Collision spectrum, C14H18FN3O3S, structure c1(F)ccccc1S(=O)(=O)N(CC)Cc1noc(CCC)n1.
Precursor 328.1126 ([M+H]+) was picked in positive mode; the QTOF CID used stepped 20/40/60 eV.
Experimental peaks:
# abundant [over 30%]
95.0299 / 216.0495 / 158.9919
# less abundant [5 to 30%]
75.0233 / 123.0362 / 111.0249 / 74.0154
# low abundance [up to 5%]
218.0463 / 160.9886 / 83.0296 / 258.0707
